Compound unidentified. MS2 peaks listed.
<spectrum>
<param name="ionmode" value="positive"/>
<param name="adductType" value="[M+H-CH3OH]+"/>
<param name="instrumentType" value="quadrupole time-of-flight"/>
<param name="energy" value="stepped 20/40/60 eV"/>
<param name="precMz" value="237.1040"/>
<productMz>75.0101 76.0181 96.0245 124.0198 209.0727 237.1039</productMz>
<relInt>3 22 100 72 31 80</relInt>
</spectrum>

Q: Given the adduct [M+H-CH3OH]+, what is the neutral mass? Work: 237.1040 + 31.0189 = 268.1229 Da.
Even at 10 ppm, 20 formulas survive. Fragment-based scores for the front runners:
C13H17FN2O3 +2.3 ppm, 100%
C8H18ClFN6O +5.5 ppm, 47%
C7H18FN6O2P +6.2 ppm, 59%
C16H16N2O2 +6.6 ppm, 56%
C8H20N4O4S +9.0 ppm, 57%
C13H17FN2O3 was retained as the molecular formula: +2.3 ppm, RDBE 6, best fragment agreement.
The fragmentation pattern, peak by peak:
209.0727 C10H10FN2O2+, loss of ethylene (C2H4)
124.0198 C6H3FNO+, loss of C6H11NO
96.0245 C5H3FN+, loss of C7H11NO2
76.0181 C5H2N+, loss of C7H12FNO2
75.0101 C5HN+, loss of C7H13FNO2
Correct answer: COCCC1COCCN1C(=O)c1cncc(F)c1 with formula C13H17FN2O3
